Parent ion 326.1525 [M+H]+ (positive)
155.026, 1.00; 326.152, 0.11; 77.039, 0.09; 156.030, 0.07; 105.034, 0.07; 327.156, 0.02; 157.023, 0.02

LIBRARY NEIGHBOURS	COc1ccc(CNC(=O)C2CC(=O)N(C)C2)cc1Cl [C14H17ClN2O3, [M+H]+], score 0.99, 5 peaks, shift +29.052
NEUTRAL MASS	325.1445
CANDIDATE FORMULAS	C13H25F2N3S2 (-1.8 ppm), C17H24ClNO3 (+2.3 ppm), C13H22F3N3OS (+5.1 ppm), C10H18F3N7O2 (-6.7 ppm), C13H28NO4PS (-7.5 ppm); 36 CHNOPSFCl formulas within 10 ppm
FORMULA	C17H24ClNO3
DIAGNOSTIC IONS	77.039 = phenyl
GROUPS	alcohol, methoxy, tertiary amine, benzene ring, morpholine, aryl chloride
SMILES	COc1ccc(CN2CCOCC2C2CCCC2O)cc1Cl
NAME	2-{4-[(3-chloro-4-methoxyphenyl)methyl]morpholin-3-yl}cyclopentan-1-ol
INSTRUMENT	Bruker timsTOF Pro 2
COLLISION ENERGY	stepped 20/40/60 eV
CCS	177.1
